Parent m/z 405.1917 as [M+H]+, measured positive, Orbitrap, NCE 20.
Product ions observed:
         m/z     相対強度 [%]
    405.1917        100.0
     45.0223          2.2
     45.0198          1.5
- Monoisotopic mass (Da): 404.1848
- Precursor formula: C23H25N4O3+
- What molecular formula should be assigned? C23H24N4O3
- Anyone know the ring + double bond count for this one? 14
- Functional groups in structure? lactam; aniline nitrogen; benzene ring; piperidine
- SMILES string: CC1CCN(c2ccc(-c3noc(CN4C(=O)COc5ccccc54)n3)cc2)CC1
- Identify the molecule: 4-({3-[4-(4-METHYLPIPERIDIN-1-YL)PHENYL]-1,2,4-OXADIAZOL-5-YL}METHYL)-3,4-DIHYDRO-2H-1,4-BENZOXAZIN-3-ONE
